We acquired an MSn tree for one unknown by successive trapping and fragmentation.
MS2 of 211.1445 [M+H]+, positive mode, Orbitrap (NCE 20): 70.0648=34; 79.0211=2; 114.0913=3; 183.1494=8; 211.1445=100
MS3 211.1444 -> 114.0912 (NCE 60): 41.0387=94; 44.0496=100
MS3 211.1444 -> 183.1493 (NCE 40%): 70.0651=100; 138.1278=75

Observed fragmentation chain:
C11H19N2O2+ -(C5H7NO)-> C6H12NO+
C11H19N2O2+ -(CO)-> C10H19N2O+
Formula: C11H18N2O2
Np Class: Amino acids and Peptides / Small peptides / Dipeptides
Smiles: CC(C)CC1NC(=O)C2CCCN2C1=O
